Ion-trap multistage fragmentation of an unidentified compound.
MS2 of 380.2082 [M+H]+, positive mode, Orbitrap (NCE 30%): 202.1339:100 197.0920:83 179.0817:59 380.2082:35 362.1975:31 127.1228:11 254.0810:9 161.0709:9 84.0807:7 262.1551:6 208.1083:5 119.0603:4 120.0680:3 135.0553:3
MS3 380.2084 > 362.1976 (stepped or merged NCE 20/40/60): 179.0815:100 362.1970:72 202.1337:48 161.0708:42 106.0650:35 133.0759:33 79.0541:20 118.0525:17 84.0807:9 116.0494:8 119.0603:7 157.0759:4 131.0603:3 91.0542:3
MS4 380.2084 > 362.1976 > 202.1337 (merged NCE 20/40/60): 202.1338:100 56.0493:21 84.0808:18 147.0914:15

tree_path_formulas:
C21H26N5O2+ -(H2O)-> C21H24N5O+ -(C9H8N2O)-> C12H16N3+
1. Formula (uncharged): C21H25N5O2
2. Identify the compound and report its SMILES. CC1Cc2c(C(=O)N3CCC(c4c[nH]c5ncccc45)CC3)n[nH]c2C(C)O1
